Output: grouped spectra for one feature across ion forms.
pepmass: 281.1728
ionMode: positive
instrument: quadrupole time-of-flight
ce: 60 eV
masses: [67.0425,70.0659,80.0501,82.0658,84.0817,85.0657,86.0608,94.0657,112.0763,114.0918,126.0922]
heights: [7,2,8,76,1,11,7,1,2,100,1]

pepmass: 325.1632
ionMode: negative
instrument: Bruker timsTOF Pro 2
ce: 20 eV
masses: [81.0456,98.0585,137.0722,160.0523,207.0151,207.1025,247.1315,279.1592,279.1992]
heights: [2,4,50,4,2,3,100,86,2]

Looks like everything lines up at 280.1655 from 281.1728 as [M+H]+; 280.1650 from 325.1632 as [M+HCOO]- neutral.
Question: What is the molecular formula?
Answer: C12H20N6O2
Question: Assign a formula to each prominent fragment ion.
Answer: from the [M+H]+ precursor, 114.0918 C6H12NO+, 86.0608 C4H8NO+, 85.0657 C5H9O+, 82.0658 C5H8N+, 80.0501 C5H6N+
Question: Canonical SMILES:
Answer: COCC1(C(N)=O)CCCN1Cc1nnnn1C1CC1
